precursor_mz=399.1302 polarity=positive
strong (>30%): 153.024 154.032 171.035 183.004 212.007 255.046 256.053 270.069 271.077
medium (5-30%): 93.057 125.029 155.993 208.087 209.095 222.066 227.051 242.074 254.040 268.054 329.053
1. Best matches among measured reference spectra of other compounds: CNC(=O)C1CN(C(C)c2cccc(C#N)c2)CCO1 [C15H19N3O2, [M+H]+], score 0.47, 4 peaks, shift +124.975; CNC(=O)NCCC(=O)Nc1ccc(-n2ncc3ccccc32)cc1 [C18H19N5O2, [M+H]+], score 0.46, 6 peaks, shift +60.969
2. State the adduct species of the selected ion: [M+H]+
3. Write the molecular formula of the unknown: C20H22N4OS2
4. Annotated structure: CCCCCSc1nnc2n(-c3ccccc3)c(=O)c3c(C)c(C)sc3n12
5. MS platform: Orbitrap ID-X
6. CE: 60% (normalized)
